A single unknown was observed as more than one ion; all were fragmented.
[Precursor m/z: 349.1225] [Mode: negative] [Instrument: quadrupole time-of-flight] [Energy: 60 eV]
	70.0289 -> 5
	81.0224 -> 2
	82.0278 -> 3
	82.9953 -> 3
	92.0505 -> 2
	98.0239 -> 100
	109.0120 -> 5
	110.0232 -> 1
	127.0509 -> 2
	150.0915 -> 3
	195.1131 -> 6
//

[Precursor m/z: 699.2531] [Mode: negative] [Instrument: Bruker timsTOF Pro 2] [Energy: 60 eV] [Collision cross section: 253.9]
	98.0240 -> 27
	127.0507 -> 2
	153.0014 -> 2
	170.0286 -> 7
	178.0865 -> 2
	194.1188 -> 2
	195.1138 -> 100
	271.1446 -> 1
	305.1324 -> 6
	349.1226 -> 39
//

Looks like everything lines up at 350.1298 from 349.1225 as [M-H]-; 350.1302 from 699.2531 as [2M-H]- neutral.
Elemental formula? C17H22N2O4S
Note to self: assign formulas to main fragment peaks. from the [2M-H]- precursor, 349.1226 C17H21N2O4S-; 195.1138 C10H15N2O2-; 170.0286 C7H8NO2S-; 98.0240 C4H4NO2-
What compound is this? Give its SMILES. C1CCCC1N1CC(C(=O)NC(CC(=O)O)c2cccs2)CC1=O
